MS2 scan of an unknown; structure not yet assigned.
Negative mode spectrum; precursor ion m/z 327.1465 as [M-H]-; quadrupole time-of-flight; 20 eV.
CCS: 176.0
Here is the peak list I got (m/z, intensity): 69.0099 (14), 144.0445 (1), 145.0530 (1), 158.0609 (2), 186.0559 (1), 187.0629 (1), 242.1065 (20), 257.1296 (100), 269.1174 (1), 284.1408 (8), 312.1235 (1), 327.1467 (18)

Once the [M-H]- adduct is accounted for, M = 327.1465 + 1.0073 = 328.1538 Da.
Within 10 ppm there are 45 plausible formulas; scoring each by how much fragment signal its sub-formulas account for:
C17H20N4O3 +0.7 ppm, 89%
C9H24N6O5S +2.7 ppm, 88%
C12H21ClN8O +3.3 ppm, 81%
C11H21N8O2P +3.9 ppm, 83%
C10H17FN10O2 +5.4 ppm, 85%
The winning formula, C17H20N4O3, shows a +0.7 ppm deviation and RDBE 10.
Peak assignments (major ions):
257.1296 C15H17N2O2-, loss of C2H2N2O
242.1065 C14H14N2O2-, loss of C3H5N2O
69.0099 C2HN2O-, loss of C15H18N2O2
Answer: C17H20N4O3, COc1ccc2[nH]cc(CC(=O)NC(c3ncon3)C(C)C)c2c1
Positional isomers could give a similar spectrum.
